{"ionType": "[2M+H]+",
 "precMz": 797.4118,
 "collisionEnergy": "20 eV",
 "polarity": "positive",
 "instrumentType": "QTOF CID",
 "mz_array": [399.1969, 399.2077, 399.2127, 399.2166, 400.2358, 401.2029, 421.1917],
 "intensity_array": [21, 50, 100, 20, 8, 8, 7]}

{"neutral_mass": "398.2006", "formula": "C23H27FN2O3"}
